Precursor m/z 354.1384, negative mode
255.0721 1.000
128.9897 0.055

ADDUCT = [M-H]-
CANDIDATE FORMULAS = C17H25NO5S (+0.9 ppm), C10H22F5N5OS (-2.4 ppm), C10H22FN7O4S (+5.3 ppm); 56 CHNOPSFCl formulas within 10 ppm
FORMULA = C17H25NO5S
FRAGMENTS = 255.0721 C12H15O4S-; 128.9897 C4H3NO2S-
RDBE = 6
SMILES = COc1cccc(OC)c1S(=O)(=O)N1CC(C)(C)OC2CCCC21
NAME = (4aR,7aR)-4-(2,6-dimethoxybenzenesulfonyl)-2,2-dimethyl-octahydrocyclopenta[b][1,4]oxazine
INSTRUMENT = Bruker timsTOF Pro 2
COLLISION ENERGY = stepped 20/40/60 eV
CCS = 196.5
